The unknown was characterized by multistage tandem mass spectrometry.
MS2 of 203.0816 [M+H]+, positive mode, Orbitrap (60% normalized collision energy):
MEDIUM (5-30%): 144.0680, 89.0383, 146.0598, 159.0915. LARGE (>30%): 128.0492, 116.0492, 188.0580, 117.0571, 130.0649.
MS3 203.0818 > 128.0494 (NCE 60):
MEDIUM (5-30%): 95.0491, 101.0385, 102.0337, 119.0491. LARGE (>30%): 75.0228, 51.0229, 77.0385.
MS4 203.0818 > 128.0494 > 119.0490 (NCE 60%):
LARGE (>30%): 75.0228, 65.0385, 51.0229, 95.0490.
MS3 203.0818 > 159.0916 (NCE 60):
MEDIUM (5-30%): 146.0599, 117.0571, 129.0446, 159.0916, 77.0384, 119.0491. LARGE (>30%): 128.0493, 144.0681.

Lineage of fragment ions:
C11H11N2O2+ -(C2H5NO2)-> C9H6N+
C11H11N2O2+ -(CO2)-> C10H11N2+
1. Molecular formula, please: C11H10N2O2
2. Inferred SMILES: CNc1cc(C(=O)O)c2ccccc2n1
